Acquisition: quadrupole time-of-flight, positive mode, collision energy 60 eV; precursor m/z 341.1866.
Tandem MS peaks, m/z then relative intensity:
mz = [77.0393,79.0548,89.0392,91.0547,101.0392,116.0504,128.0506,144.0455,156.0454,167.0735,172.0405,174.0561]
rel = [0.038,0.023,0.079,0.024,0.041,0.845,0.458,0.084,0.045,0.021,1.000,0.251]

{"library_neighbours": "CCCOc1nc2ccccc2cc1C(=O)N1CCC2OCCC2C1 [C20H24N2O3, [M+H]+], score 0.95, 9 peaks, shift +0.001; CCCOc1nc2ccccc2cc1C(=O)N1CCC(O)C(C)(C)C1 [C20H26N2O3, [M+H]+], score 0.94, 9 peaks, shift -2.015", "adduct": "[M+H]+", "candidate_formulas": "C20H24N2O3 (+1.9 ppm), C18H26F2N2S (+2.5 ppm), C10H25FN8O2S (-3.5 ppm), C20H24F4 (-6.1 ppm), C16H20N8O (+9.7 ppm); 41 CHNOPSFCl formulas within 10 ppm", "formula": "C20H24N2O3", "diagnostic_ions": "77.0393 = phenyl", "rdbe": "10", "smiles": "CCCOc1nc2ccccc2cc1C(=O)N1CCC12CCOCC2", "name": "3-{7-oxa-1-azaspiro[3.5]nonane-1-carbonyl}-2-propoxyquinoline"}
